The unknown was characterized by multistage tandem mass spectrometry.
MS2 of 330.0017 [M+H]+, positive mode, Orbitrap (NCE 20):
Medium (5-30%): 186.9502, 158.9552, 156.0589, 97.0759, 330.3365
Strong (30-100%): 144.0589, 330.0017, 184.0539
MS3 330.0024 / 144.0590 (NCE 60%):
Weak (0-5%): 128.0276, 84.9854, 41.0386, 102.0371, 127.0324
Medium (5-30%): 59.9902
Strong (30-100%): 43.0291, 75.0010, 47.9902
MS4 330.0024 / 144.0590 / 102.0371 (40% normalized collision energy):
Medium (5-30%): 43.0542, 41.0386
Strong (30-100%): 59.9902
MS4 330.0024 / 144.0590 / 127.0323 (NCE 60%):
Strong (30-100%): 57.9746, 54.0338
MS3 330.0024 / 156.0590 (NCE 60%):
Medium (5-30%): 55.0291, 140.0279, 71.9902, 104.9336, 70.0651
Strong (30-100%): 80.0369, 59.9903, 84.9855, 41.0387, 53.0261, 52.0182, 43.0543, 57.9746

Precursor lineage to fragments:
C10H13BrN5OS+, minus C5H3BrN2O gives C5H10N3S+, minus CH2N2 gives C4H8NS+
C10H13BrN5OS+, minus C5H3BrN2O gives C5H10N3S+, minus H3N gives C5H7N2S+
C10H13BrN5OS+, minus C4H3BrN2O gives C6H10N3S+
1. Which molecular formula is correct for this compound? C10H12BrN5OS
2. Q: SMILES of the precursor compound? CC(C)c1nnc(NC(=O)Cn2cc(Br)cn2)s1
